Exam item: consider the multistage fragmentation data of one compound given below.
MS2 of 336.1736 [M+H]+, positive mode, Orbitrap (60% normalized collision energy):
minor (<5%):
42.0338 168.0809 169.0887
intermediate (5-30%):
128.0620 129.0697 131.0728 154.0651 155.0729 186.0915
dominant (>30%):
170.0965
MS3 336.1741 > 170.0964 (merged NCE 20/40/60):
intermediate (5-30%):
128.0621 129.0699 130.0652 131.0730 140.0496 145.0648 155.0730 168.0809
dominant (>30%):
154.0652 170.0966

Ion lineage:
C17H26N3O2S+ -(C5H14N2O2S)-> C12H12N+
formula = C17H25N3O2S
name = Dansylcadaverine
smiles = CN(C)c1cccc2c(S(=O)(=O)NCCCCCN)cccc12
